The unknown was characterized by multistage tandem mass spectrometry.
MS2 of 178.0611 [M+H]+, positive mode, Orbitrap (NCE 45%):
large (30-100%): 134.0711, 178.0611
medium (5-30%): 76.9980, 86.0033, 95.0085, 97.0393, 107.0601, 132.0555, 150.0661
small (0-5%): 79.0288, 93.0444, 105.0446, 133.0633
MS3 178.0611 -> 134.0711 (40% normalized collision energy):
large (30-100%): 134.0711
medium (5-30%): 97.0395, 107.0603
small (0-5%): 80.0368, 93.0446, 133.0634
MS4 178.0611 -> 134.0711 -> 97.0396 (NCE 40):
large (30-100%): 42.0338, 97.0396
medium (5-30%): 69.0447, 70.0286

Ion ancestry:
C8H8N3O2+ -(CO2)-> C7H8N3+
Question: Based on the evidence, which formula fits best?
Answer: C8H7N3O2
Question: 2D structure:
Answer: c1ccn2c(C(=O)O)c(C)nc2n1
